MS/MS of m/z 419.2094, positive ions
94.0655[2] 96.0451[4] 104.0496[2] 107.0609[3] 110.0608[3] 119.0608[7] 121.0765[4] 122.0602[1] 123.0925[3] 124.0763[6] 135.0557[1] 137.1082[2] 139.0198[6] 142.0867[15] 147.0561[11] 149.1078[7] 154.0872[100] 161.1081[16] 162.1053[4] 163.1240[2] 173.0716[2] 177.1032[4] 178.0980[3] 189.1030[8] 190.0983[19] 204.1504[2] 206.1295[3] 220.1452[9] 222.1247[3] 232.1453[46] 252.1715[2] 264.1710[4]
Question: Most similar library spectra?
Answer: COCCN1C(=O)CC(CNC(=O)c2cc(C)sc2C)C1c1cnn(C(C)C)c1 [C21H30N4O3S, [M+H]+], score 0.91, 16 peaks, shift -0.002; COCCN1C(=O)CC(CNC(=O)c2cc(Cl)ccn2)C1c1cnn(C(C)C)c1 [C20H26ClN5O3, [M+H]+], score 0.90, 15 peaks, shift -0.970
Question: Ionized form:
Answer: [M+H]+
Question: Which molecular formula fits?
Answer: C21H27FN4O4
Question: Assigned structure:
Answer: COCCN1C(=O)CC(CNC(=O)c2c(O)cccc2F)C1c1cnn(C(C)C)c1
Question: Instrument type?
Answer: Bruker timsTOF Pro 2
Question: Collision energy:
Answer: 40 eV
Question: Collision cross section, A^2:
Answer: 197.8
